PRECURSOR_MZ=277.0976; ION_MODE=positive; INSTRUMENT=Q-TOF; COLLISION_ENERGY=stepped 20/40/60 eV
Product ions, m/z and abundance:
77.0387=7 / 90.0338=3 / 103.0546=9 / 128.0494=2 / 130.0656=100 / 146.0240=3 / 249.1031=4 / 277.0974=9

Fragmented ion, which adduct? [M+H-CH3OH]+. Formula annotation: C18H16N2O3. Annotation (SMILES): COC(=O)c1ccccc1NC(=O)Cc1c[nH]c2ccccc12. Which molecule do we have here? methyl 2-[2-(1H-indol-3-yl)acetamido]benzoate.
